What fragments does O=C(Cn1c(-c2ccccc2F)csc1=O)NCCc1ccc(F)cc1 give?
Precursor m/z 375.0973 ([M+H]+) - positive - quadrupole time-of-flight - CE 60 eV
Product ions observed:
strong (>30%): 109.0453 [C7H6F+] 153.0176 160.0223 180.0286
medium (5-30%): 89.0388 [C7H5+] 116.0502 133.0114 182.0258
weak (<5%): 103.0544 [C8H7+] 123.0609 [C8H8F+] 152.0097 159.0145
